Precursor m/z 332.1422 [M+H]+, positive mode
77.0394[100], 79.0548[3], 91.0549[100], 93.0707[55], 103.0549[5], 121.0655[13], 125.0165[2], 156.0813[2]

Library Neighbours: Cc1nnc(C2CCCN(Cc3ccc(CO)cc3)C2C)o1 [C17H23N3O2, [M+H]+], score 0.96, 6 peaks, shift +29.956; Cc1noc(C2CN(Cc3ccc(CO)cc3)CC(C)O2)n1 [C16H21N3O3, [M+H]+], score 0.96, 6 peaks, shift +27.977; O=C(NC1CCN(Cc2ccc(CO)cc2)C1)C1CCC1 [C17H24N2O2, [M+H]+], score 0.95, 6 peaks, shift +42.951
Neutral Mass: 331.1339
Candidate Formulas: C9H25N5O4S2 (+0.4 ppm), C19H22ClNO2 (+3.1 ppm), C14H19F6NO (-6.5 ppm); 53 CHNOPSFCl formulas within 10 ppm
Formula: C19H22ClNO2
Fragments: 121.0655 C8H9O+, 103.0549 C8H7+, 93.0707 C7H9+, 91.0549 C7H7+, 79.0548 C6H7+, 77.0394 C6H5+
Rdbe: 9
Smiles: c1(Cl)ccc(C2CN(Cc3ccc(CO)cc3)CC2CO)cc1
Instrument: Bruker timsTOF Pro 2
Collision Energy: 60 eV
Ccs: 184.8
